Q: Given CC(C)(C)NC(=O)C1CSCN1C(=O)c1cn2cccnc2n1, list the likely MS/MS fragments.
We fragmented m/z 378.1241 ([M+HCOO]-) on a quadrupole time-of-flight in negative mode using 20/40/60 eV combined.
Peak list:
# Peak m/z	Abund	assignment
286.131	999	C14H16N5O2-
288.145	267	C14H18N5O2-
118.040	180	C6H4N3-
334.137	147	C15H20N5O2S-
159.066	78
Ion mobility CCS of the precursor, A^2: 181.9
